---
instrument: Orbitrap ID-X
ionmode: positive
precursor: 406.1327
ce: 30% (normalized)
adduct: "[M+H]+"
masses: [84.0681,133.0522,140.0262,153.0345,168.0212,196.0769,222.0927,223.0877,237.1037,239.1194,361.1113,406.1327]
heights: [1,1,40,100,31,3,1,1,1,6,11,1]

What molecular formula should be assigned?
C20H21ClFN3O3
Substructures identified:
amide, methoxy, tertiary amine, benzene ring, piperazine, aryl fluoride, aryl chloride
Report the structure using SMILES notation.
COc1ccc(F)cc1C(=O)N1CCN(C(C(N)=O)c2ccc(Cl)cc2)CC1
